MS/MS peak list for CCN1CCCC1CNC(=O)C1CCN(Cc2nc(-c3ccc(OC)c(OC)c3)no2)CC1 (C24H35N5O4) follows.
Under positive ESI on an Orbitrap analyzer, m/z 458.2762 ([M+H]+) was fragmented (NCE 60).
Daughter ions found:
strong (>30%): 112.1124 126.0917 98.0966
medium (5-30%): 110.0967 96.0809 221.1662 84.0809 124.0760 58.0652 252.2087 108.0810 113.0398
weak (<5%): 155.1187 70.0650
